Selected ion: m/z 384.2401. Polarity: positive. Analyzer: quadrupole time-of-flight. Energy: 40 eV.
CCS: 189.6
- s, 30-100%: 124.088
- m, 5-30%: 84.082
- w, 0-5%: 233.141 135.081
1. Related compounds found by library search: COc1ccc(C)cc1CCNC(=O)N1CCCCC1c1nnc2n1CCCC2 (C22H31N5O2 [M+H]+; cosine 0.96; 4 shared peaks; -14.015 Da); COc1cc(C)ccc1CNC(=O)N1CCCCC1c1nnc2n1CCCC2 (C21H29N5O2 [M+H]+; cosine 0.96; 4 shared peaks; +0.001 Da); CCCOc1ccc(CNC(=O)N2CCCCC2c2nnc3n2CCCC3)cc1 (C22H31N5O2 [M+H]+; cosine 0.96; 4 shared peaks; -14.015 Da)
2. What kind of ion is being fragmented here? [M+H]+
3. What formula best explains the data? C21H29N5O2
4. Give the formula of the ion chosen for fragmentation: C21H30N5O2+
5. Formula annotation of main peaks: 233.141 C12H17N4O+; 135.081 C9H11O+; 124.088 C6H10N3+; 84.082 C5H10N+
6. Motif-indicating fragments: 84.082 = tetrahydropyridinium (piperidine type)
7. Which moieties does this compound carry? urea, benzene ring, piperidine
8. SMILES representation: c1ccc(CNC(=O)N2CCCCC2c2nnc3n2CCCC3)c(OCC)c1
9. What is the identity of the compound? N-[(2-ethoxyphenyl)methyl]-2-{5H,6H,7H,8H-[1,2,4]triazolo[4,3-a]pyridin-3-yl}piperidine-1-carboxamide
